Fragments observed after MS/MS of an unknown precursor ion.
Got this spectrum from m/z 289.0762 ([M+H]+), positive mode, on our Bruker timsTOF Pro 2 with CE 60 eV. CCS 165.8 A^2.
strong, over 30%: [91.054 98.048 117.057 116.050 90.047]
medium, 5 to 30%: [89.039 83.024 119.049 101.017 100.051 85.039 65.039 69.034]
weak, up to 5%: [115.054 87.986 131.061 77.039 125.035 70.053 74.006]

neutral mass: 288.0681
formula: C13H12N4O2S
groups: thioether; benzene ring
smiles: Cc1nnc(CSc2nnc(-c3ccccc3C)o2)o1
